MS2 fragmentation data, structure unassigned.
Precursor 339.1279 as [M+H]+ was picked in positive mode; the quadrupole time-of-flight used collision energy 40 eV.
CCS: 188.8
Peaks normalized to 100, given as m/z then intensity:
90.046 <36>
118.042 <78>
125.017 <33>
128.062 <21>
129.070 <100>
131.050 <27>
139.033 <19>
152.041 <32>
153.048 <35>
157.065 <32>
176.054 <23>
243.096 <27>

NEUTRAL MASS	338.1201
FORMULA	C18H18N4OS
SMILES	Cc1csc(N(C(=O)c2ccc(Cn3ccnc3)cc2)C2CC2)n1
